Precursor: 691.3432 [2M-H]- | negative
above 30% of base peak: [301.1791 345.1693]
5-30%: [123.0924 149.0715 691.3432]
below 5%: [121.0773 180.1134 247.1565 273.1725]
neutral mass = 346.1753
formula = C16H22N6O3
fragments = 345.1693 C16H21N6O3-; 301.1791 C15H21N6O-; 149.0715 C8H9N2O-; 123.0924 C7H11N2-
smiles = Cc1nn(C)cc1CCC(=O)N1CCCC(n2cc(C(=O)O)nn2)C1
name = 1-{1-[3-(1,3-dimethyl-1H-pyrazol-4-yl)propanoyl]piperidin-3-yl}-1H-1,2,3-triazole-4-carboxylic acid
instrument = Bruker timsTOF Pro 2
collision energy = stepped 20/40/60 eV
ccs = 252.8
